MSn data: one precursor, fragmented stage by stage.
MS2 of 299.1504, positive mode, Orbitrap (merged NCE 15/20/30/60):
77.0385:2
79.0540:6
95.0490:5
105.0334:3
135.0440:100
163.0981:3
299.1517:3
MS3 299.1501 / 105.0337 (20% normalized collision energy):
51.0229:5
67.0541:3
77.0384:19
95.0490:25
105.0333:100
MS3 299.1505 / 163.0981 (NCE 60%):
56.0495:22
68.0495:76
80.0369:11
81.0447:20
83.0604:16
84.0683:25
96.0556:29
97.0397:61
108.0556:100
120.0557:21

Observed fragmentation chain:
C16H19N4O2+, minus C9H14N4O gives C7H5O+
C16H19N4O2+, minus C8H8O2 gives C8H11N4+
Question: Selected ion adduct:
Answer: [M+H]+
Question: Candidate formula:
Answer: C16H18N4O2
Question: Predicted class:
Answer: Piperazines
Question: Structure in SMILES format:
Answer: c1cnc(N2CCN(Cc3ccc4c(c3)OCO4)CC2)nc1
Question: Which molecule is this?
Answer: piribedil
